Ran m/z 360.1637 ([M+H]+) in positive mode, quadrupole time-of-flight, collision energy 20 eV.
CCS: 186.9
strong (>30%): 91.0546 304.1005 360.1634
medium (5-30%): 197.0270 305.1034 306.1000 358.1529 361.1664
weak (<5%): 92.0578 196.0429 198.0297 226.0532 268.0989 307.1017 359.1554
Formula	C20H25NO3S
Smiles	CCC(C)N(Cc1ccccc1)C(=O)c1ccc(C)c(S(C)(=O)=O)c1
